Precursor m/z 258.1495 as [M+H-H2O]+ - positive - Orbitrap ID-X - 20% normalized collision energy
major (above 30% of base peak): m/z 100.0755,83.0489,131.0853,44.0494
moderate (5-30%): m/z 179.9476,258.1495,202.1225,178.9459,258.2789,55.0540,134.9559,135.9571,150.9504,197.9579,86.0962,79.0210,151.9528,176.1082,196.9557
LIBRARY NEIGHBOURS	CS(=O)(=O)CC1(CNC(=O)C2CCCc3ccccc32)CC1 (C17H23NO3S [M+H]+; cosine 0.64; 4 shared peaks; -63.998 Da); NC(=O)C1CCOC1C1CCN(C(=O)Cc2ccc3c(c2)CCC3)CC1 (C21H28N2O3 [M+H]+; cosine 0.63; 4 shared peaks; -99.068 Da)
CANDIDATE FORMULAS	C9H21N7OS (-0.1 ppm), C13H22FNO4 (-1.8 ppm), C16H21NO3 (+2.3 ppm), C14H23F2NS (+3.1 ppm)
FORMULA	C16H21NO3
SMILES	CC(NC(=O)C1CCc2ccccc2C1)C(C)C(=O)O
